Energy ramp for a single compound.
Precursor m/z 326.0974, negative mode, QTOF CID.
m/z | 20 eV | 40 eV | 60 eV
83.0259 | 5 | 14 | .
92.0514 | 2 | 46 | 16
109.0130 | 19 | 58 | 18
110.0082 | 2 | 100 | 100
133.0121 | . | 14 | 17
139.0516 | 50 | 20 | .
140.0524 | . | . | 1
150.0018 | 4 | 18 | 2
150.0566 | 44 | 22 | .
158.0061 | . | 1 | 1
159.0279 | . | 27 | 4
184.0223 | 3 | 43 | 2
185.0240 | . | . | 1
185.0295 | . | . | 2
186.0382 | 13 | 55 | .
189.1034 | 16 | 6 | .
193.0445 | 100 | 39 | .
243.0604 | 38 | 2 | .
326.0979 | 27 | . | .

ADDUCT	[M-H]-
FRAGMENTS	243.0604 C13H11N2OS-, 186.0382 C11H8NS-, 184.0223 C11H6NS-, 150.0018 C7H4NOS-, 139.0516 C6H7N2O2-, 110.0082 C5H4NS-, 109.0130 C6H5S-, 83.0259 C3H3N2O-
FORMULA	C17H17N3O2S
SMILES	C=CCNC(=O)CNC(=O)c1cccnc1Sc1ccccc1
